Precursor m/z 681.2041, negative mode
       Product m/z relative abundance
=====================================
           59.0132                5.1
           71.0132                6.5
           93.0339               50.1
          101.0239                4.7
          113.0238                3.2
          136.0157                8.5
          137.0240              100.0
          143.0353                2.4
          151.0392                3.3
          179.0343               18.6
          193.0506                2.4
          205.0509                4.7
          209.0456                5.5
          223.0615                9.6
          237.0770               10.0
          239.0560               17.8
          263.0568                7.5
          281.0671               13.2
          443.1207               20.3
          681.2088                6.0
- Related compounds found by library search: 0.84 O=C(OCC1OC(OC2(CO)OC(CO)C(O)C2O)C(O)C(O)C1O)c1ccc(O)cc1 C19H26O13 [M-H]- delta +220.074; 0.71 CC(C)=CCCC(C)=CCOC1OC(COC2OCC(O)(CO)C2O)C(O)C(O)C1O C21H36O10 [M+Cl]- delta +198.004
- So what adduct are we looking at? [M-H]-
- So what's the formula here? C31H38O17
- Formula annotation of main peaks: 443.1207 C19H23O12-, 179.0343 C9H7O4-, 137.0240 C7H5O3-
- Can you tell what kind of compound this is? Hydroxycinnamic acids and derivatives
- Molecular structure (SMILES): COc1cc(C=CC(=O)OC2C(O)C(CO)OC2(CO)OC2OC(COC(=O)c3ccc(O)cc3)C(O)C(O)C2O)cc(OC)c1OC
- Exam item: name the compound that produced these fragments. Tenuifoliside A
- Instrument: Orbitrap ID-X
- Which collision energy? merged NCE 20/30/60
